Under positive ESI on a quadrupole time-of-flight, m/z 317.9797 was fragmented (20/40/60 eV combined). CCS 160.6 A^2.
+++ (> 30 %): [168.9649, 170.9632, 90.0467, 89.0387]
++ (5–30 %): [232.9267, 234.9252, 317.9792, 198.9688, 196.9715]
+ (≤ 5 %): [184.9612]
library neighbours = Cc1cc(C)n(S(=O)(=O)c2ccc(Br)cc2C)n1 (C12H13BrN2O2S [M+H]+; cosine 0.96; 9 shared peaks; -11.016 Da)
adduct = [M+H-H2O]+
formula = C11H14BrNO4S
smiles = Cc1ccc(Br)cc1S(=O)(=O)NCCCC(=O)O
